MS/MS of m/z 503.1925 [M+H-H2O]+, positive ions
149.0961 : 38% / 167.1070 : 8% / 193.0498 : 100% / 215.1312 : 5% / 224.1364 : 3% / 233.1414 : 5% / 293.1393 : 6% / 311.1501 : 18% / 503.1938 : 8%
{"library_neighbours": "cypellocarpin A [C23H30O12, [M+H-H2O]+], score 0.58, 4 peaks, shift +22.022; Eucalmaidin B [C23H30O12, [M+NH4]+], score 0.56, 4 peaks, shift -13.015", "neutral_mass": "520.1945", "formula": "C26H32O11", "precursor_ion": "C26H31O10+", "rdbe": "11", "class": "Lipids and lipid-like molecules > Saccharolipids", "np_class": "Polyketides > Chromanes", "smiles": "c1c(C)oc2cc(OC3OC(COC(=O)C4=CCC(C(C)(C)O)CC4)C(O)C(O)C3O)cc(O)c2c1=O", "name": "cypellocarpin C", "reported_from": "Eucalyptus cypellocarpa, Eucalyptus camaldulensis, Eucalyptus globulus", "instrument": "Orbitrap ID-X", "collision_energy": "NCE 15"}
